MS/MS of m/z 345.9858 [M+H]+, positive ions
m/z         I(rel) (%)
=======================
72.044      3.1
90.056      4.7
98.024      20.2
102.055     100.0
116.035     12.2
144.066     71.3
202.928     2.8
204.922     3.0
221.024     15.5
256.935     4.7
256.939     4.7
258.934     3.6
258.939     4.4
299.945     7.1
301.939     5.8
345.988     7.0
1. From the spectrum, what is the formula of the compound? C11H12BrN3O3S
2. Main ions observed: 299.945 C9H7BrN3O2S+; 256.939 C8H6BrN2OS+; 102.055 C4H8NO2+; 98.024 C4H4NO2+; 90.056 C3H8NO2+; 72.044 C3H6NO+
3. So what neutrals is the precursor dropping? C2H6O (ethanol) to 299.945
4. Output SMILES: n1oc(CCNC(=O)OCC)nc1-c1cc(Br)cs1
5. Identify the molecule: ethyl N-{2-[3-(4-bromothiophen-2-yl)-1,2,4-oxadiazol-5-yl]ethyl}carbamate
6. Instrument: Bruker timsTOF Pro 2
7. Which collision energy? 20 eV
8. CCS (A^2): 165.7
